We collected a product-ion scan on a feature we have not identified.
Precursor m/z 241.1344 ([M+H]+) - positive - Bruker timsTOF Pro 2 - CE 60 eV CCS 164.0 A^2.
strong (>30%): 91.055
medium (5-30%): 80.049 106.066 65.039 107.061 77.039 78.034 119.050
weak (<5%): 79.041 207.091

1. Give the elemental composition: C15H16N2O
2. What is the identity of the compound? 3-methyl-N-[1-(pyridin-3-yl)ethyl]benzamide
3. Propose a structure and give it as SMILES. Cc1cccc(C(=O)NC(C)c2cccnc2)c1
